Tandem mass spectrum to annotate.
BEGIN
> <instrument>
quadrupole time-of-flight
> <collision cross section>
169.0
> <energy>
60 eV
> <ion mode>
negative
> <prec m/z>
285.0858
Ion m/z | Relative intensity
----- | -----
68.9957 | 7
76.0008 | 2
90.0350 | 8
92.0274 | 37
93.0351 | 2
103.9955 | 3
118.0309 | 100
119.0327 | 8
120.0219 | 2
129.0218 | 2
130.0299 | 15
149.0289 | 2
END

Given [M-H]-, one obtains M = 285.0858 + 1.0073 = 286.0931 Da.
Taking C13H13F3N2O2 from the 39 candidates at 10 ppm (+0.6 ppm error, RDBE 7).
The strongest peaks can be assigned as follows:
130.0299 C8H4NO-, loss of C5H8F3NO
90.0350 C6H4N-, loss of C7H8F3NO2
68.9957 CF3-, loss of C12H12N2O2
The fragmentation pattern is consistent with N#CCCCOc1ccc(C(=O)NCC(F)(F)F)cc1, formula C13H13F3N2O2.
